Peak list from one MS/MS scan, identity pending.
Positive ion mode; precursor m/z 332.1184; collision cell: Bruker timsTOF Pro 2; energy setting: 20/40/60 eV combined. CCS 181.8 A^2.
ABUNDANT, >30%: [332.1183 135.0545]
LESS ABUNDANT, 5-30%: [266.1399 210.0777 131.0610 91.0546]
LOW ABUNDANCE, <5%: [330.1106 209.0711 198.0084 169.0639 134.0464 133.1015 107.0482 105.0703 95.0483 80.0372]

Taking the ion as [M+H]+, the neutral mass is 332.1184 - 1.0073 = 331.1111 Da.
There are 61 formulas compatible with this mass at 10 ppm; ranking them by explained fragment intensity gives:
C15H17N5O2S +2.5 ppm, 98%
C13H22N3O3PS -2.5 ppm, 97%
C14H22ClN3O2S -3.0 ppm, 95%
Parsimony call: C15H17N5O2S (+2.5 ppm, RDBE 10) beats C13H22N3O3PS, which covers the fragments equally but needs more heteroatom kinds.
Fragment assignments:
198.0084 C5H4N5O2S+, loss of C10H14
133.1015 C10H13+, loss of C5H5N5O2S
91.0546 C7H7+, loss of C8H11N5O2S; benzyl/tropylium
The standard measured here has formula C15H17N5O2S and structure CC(C)Cc1ccc(S(=O)(=O)Nc2nc3ncccn3n2)cc1.
